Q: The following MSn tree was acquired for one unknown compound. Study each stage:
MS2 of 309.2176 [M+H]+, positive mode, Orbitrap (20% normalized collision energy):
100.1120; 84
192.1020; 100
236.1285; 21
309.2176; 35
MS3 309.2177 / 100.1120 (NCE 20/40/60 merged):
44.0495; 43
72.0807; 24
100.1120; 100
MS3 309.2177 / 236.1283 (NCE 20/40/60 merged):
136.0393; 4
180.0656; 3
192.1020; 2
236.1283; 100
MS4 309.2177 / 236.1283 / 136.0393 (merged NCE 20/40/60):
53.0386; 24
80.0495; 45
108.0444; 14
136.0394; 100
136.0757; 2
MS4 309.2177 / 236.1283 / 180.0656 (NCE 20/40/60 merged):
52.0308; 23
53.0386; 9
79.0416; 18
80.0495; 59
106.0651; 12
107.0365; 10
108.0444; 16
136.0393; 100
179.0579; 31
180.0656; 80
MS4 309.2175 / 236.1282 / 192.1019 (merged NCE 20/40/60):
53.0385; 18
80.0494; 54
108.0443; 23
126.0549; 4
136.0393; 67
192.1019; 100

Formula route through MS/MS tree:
C17H29N2O3+, minus C11H15NO3 gives C6H14N+
C17H29N2O3+, minus C4H11N gives C13H18NO3+, minus C6H12O gives C7H6NO2+
C17H29N2O3+, minus C4H11N gives C13H18NO3+, minus C4H8 gives C9H10NO3+
C17H29N2O3+, minus C4H11N gives C13H18NO3+, minus C2H4O gives C11H14NO2+
Formula: C17H28N2O3
Smiles: CCCCOc1cc(C(=O)OCCN(CC)CC)ccc1N
Name: Oxybuprocaine
